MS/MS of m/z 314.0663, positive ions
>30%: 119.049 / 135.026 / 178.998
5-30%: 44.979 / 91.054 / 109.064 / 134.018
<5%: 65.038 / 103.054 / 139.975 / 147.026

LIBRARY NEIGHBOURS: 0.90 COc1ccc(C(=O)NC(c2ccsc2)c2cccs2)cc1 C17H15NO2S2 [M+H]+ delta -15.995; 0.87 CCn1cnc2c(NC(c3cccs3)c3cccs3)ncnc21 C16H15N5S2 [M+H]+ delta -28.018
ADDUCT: [M+H]+
FORMULA: C17H15NOS2
GROUPS: amide; benzene ring; thiophene
SMILES: c1c(-c2ccsc2)csc1CNC(=O)c1ccccc1C
INSTRUMENT: Orbitrap ID-X
COLLISION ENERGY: NCE 60%
